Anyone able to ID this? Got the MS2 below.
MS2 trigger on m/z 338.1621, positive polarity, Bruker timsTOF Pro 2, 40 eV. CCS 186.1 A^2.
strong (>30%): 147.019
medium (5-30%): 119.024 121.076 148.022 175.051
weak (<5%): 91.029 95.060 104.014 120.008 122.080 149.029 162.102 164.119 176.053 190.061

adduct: [M+H]+
precursor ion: C18H20N5O2+
formula: C18H19N5O2
rdbe: 12
groups: amide, aniline nitrogen, pyridine, piperazine
smiles: CCc1noc2ncc(C(=O)N3CCN(c4ccccn4)CC3)cc12
name: 1-{3-ethyl-[1,2]oxazolo[5,4-b]pyridine-5-carbonyl}-4-(pyridin-2-yl)piperazine
